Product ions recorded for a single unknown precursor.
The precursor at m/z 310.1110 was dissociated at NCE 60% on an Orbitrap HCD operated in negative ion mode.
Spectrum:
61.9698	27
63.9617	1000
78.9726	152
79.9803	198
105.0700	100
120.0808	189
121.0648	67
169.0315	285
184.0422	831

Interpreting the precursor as [M-H]- gives M = 310.1110 + 1.0073, i.e. 311.1183 Da.
5 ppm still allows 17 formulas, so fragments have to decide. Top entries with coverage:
C10H22ClN5O2S 0.0 ppm, 100%
C9H22N5O3PS +0.6 ppm, 100%
C8H18FN7O3S +2.2 ppm, 100%
C15H21NO4S -2.7 ppm, 100%
C8H21N7O2S2 -4.9 ppm, 100%
Explained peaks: C15H21NO4S ties C8H21N7O2S2. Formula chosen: C15H21NO4S (-2.7 ppm, RDBE 6).
Subformula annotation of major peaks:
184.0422 C8H10NO2S-, loss of C7H10O2
169.0315 C8H9O2S-, loss of C7H11NO2
105.0700 C8H9-, loss of C7H11NO4S
79.9803 H2NO2S-, loss of C15H18O2
78.9726 HNO2S-, loss of C15H19O2
63.9617 O2S-, loss of C15H20NO2
Putative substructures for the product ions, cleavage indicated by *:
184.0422 *NS(=O)(=O)c1cc(C)ccc1C
169.0315 *S(=O)(=O)c1cc(C)ccc1C
105.0700 *c1cc(C)ccc1C
79.9803 *NS(*)(=O)=O
The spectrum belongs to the C15H21NO4S compound Cc1ccc(C)c(S(=O)(=O)NC2(C(=O)O)CCCCC2)c1.
Some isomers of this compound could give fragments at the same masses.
